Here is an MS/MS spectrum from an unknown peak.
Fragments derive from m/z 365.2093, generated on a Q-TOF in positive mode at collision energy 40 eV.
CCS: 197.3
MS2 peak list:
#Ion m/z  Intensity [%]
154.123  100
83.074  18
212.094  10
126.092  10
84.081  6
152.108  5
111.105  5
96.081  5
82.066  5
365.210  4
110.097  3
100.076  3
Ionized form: [M+H]+
Determine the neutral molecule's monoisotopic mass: 364.2012
What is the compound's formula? C20H24N6O
Degree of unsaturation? 12
Proposed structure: c1ccc(-c2cc(NC3CCN(C4CCOC4)CC3)n3ncnc3n2)cc1
